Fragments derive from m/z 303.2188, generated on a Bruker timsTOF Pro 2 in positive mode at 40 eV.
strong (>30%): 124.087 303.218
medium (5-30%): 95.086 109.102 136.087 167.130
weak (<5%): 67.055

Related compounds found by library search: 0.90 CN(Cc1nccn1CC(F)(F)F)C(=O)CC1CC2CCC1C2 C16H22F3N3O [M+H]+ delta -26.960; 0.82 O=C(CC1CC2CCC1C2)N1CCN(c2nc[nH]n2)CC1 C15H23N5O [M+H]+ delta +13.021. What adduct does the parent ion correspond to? [M+H]+. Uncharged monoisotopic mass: 302.2107. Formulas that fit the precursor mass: C14H27FN4O2 (-0.9 ppm), C17H26N4O (+2.9 ppm), C16H31ClN2O (-3.2 ppm); 9 CHNOPSFCl formulas within 10 ppm. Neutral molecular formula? C17H26N4O. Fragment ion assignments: 167.130 C8H15N4+; 136.087 C7H10N3+; 124.087 C6H10N3+; 109.102 C8H13+; 95.086 C7H11+; 67.055 C5H7+. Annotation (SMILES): CN(Cc1nnc(C2CC2)n1C)C(=O)CC1CC2CCC1C2.
